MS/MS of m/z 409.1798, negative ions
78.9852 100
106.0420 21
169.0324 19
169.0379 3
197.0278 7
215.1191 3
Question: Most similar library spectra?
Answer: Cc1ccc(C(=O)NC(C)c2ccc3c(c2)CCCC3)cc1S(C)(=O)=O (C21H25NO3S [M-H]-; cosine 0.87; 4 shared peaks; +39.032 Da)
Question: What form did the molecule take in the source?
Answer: [M+HCOO]-
Question: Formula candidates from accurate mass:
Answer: C20H21FN6 (+1.2 ppm), C19H28N2O3S (-1.3 ppm), C16H29ClF4O2 (+6.5 ppm); 61 CHNOPSFCl formulas within 10 ppm
Question: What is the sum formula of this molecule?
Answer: C19H28N2O3S
Question: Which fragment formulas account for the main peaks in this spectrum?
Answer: 215.1191 C13H15N2O-, 197.0278 C9H9O3S-, 169.0324 C8H9O2S-, 78.9852 CH3O2S-
Question: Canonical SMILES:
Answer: Cc1ccc(C(=O)NC2CCN(C3CCCC3)CC2)cc1S(C)(=O)=O
Question: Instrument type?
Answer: Bruker timsTOF Pro 2
Question: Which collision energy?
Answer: 60 eV
Question: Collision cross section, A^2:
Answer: 204.0
